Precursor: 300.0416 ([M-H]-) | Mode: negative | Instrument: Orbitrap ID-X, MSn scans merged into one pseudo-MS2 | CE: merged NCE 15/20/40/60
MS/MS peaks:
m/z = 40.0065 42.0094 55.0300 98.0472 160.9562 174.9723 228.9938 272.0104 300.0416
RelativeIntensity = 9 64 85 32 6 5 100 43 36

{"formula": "C11H13Cl2N5O", "fragments": "272.0104 C9H8Cl2N5O-, 174.9723 C7H5Cl2O-, 160.9562 C6H3Cl2O-, 98.0472 C2H4N5-", "smiles": "CCOc1c(Cl)cc(Cl)cc1CNc1nnnn1C"}
